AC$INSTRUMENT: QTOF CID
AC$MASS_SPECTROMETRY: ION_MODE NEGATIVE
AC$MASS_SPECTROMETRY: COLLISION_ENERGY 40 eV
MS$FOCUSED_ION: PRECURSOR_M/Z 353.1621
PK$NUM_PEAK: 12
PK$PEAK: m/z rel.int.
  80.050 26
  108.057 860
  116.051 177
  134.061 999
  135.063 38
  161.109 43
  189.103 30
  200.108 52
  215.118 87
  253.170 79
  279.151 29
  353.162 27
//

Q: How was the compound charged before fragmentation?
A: [M-H]-
Q: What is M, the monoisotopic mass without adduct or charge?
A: 354.1692
Q: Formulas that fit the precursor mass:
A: C19H22N4O3 (+0.5 ppm), C14H25F3N4OS (-2.1 ppm), C17H19FN8 (-6.5 ppm); 53 CHNOPSFCl formulas within 10 ppm
Q: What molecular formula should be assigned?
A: C19H22N4O3
Q: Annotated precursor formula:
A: C19H21N4O3-
Q: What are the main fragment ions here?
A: 200.108 C13H14NO-; 161.109 C10H13N2-; 134.061 C8H8NO-; 116.051 C8H6N-; 108.057 C5H6N3-
Q: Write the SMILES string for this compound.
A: Cc1ccc(C(=O)NC2CC(C(=O)O)CC2n2cc(C3CC3)nn2)cc1
